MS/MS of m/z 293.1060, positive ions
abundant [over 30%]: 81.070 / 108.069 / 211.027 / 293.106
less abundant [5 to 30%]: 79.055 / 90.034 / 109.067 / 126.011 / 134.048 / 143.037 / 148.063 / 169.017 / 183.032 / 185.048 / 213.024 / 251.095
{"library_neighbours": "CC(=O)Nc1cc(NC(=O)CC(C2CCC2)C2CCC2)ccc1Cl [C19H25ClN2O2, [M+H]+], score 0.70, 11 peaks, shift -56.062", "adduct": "[M+H-H2O]+", "neutral_mass": "310.1084", "formula": "C15H19ClN2O3", "groups": "amide; alcohol; benzene ring; aryl chloride", "smiles": "CC(=O)Nc1cc(NC(=O)C2CCC(O)CC2)ccc1Cl", "instrument": "Bruker timsTOF Pro 2", "collision_energy": "stepped 20/40/60 eV", "ccs": "168.4"}
